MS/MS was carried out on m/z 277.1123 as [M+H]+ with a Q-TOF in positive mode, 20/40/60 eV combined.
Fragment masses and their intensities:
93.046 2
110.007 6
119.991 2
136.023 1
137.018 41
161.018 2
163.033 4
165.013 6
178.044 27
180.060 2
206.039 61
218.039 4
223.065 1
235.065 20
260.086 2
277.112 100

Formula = C13H16N4OS
Groups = amide, aniline nitrogen, thiophene, pyrimidine
Name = 2,5-dimethyl-6-(2-methylazetidine-1-carbonyl)thieno[2,3-d]pyrimidin-4-amine
Smiles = Cc1nc(N)c2c(C)c(C(=O)N3CCC3C)sc2n1
